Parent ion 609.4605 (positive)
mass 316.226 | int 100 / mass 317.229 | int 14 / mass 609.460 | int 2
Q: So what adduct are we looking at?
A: [2M+Na]+
Q: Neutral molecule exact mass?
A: 293.2355
Q: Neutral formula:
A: C18H31NO2
Q: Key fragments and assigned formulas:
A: 316.226 C18H31NNaO2+
Q: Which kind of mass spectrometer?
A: Bruker timsTOF Pro 2
Q: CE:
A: 20/40/60 eV combined
Q: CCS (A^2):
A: 258.1
